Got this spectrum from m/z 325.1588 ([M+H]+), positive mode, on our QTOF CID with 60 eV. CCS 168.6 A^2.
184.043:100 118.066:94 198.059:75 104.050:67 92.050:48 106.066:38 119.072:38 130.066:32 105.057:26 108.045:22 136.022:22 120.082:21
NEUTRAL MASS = 324.1508
CANDIDATE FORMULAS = C16H24N2O3S (+2.3 ppm), C15H26ClFO4 (+3.6 ppm), C15H27Cl2FN2 (-6.2 ppm); 39 CHNOPSFCl formulas within 10 ppm
FORMULA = C16H24N2O3S
SMILES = c1cccc(N2CCCN(C(=O)C(C)C)CC2)c1S(C)(=O)=O
